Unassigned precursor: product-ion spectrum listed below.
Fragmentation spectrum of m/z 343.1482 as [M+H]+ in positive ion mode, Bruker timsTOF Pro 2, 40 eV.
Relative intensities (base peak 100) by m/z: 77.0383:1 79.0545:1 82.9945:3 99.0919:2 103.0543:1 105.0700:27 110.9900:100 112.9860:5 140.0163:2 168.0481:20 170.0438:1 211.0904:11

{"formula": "C19H22N2O2S", "smiles": "C1CCN(C(=O)Cc2cccc(C)c2)CCN1C(=O)c1ccsc1"}
